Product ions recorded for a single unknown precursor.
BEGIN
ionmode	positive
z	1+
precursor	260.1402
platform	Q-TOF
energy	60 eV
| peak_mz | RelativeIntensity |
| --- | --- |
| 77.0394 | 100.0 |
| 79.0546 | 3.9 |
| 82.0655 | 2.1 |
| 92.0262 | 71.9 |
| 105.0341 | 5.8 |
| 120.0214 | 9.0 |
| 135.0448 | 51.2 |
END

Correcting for [M+H]+, the parent compound comes out at 260.1402 - 1.0073 = 259.1329 Da.
Formula: C14H17N3O2, +3.3 ppm, RDBE 8 (one of 13 candidates at 10 ppm).
Product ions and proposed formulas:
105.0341 C7H5O+, loss of C7H13N3O
79.0546 C6H7+, loss of C8H11N3O2
77.0394 C6H5+, loss of C8H13N3O2; phenyl
Correct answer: COc1ccccc1-c1nc(C2CCNCC2)no1 with formula C14H17N3O2
